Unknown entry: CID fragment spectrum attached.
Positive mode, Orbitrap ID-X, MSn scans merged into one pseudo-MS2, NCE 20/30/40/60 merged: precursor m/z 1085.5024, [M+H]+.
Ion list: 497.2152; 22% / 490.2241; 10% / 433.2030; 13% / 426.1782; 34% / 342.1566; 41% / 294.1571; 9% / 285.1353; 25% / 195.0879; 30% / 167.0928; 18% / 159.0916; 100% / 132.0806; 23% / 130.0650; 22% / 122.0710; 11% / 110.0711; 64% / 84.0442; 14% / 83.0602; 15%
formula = C51H68N14O11S
smiles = CSCCC(NC(=O)C(Cc1ccccc1)NC(=O)C(Cc1cnc[nH]1)NC(=O)CNC(=O)C(NC(=O)C(C)NC(=O)C(Cc1c[nH]c2ccccc12)NC(=O)C(CCC(N)=O)NC(=O)C1CCC(=O)N1)C(C)C)C(N)=O
name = litorin
